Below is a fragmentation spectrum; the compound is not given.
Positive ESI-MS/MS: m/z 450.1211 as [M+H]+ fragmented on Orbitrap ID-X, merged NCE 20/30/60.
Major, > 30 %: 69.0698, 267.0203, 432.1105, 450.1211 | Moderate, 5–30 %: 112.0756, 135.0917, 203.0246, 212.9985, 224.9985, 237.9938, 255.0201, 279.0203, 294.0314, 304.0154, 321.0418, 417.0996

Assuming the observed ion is [M+H]+, M is 450.1211 - 1.0073 = 449.1138 Da.
137 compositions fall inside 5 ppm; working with C19H21Cl2N7O2 (+1.0 ppm; RDBE 12).
Here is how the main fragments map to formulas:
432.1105 C19H20Cl2N7O+, loss of water (H2O)
321.0418 C13H11Cl2N6+, loss of C6H11NO2
255.0201 C10H9Cl2N4+, loss of C9H13N3O2
237.9938 C10H6Cl2N3+, loss of C9H16N4O2
69.0698 C5H9+, loss of C14H13Cl2N7O2
Candidate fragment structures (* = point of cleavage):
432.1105 *NC(=O)CCCCCn1cc(Nc2ncc(Cl)c(Nc3ccc(Cl)cc3)n2)cn1
321.0418 *n1cc(Nc2ncc(Cl)c(Nc3ccc(Cl)cc3)n2)cn1
255.0201 *Nc1ncc(Cl)c(Nc2ccc(Cl)cc2)n1
237.9938 *c1ncc(Cl)c(Nc2ccc(Cl)cc2)n1
So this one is JAK/HDAC-IN-1, C19H21Cl2N7O2, with SMILES O=C(CCCCCn1cc(Nc2ncc(Cl)c(Nc3ccc(Cl)cc3)n2)cn1)NO.
